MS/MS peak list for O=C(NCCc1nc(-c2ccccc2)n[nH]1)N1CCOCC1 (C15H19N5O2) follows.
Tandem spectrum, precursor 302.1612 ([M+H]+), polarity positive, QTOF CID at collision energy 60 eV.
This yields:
- Strong (> 30 %): 172.0874 [C10H10N3+], 119.0610, 104.0500, 77.0389 [C6H5+]
- Medium (5–30 %): 159.0799, 143.0728, 115.0543, 92.0500, 91.0548, 88.0759 [C4H10NO+], 70.0291 [C3H4NO+], 69.0453 [C3H5N2+]
Ion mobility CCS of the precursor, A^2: 172.3
